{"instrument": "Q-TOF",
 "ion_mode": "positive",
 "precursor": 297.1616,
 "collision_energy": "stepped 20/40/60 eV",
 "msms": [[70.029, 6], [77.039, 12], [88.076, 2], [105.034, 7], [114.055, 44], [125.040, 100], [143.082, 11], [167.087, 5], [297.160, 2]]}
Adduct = [M+H]+
Formula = C15H21FN2O3
Smiles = CC(C)Oc1ccc(CNC(=O)N2CCOCC2)cc1F
